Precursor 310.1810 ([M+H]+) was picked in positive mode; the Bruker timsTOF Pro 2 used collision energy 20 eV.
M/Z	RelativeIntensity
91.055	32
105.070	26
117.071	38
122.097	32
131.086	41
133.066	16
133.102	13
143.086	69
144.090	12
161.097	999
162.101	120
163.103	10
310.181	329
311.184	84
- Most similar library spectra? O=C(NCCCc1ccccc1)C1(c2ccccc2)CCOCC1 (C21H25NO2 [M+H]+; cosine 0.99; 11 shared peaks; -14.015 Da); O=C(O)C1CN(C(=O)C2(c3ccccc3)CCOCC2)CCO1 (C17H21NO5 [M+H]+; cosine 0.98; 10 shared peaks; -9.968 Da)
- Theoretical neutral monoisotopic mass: 309.1729
- Formulas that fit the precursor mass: C12H25ClFN5O (+1.8 ppm), C20H23NO2 (+2.7 ppm), C10H24FN7OS (-3.2 ppm), C15H24ClN5 (+5.5 ppm), C15H23F4NO (+6.9 ppm); 20 CHNOPSFCl formulas within 10 ppm
- Which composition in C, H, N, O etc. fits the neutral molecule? C20H23NO2
- Give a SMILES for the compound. O=C(NCCc1ccccc1)C1(c2ccccc2)CCOCC1
